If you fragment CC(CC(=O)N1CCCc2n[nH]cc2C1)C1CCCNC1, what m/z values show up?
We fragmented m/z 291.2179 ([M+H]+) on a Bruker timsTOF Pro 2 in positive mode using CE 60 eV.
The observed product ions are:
77.040 : 3 C6H5+
80.050 : 3 C5H6N+
81.045 : 3 C4H5N2+
81.058 : 2 C5H7N+
82.066 : 9 C5H8N+
91.055 : 3 C7H7+
93.070 : 2 C7H9+
94.066 : 7 C6H8N+
95.061 : 16 C5H7N2+
108.081 : 3 C7H10N+
109.077 : 4 C6H9N2+
110.097 : 100 C7H12N+
121.077 : 20 C7H9N2+
Collision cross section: 170.1
